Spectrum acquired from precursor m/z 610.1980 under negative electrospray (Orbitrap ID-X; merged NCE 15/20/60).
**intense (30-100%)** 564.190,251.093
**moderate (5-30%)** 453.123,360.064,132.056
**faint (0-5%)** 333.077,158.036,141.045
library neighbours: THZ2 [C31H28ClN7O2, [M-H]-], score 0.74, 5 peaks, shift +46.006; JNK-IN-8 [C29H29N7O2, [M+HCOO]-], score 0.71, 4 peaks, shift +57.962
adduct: [M+HCOO]-
neutral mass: 565.1993
formula: C31H28ClN7O2
fragments: 564.190 C31H27ClN7O2-, 453.123 C25H18ClN6O-
groups: amide; tertiary amine; aniline nitrogen; benzene ring; indole; pyrimidine; aryl chloride
name: THZ1
smiles: CN(C)CC=CC(=O)Nc1ccc(C(=O)Nc2cccc(Nc3ncc(Cl)c(-c4c[nH]c5ccccc45)n3)c2)cc1
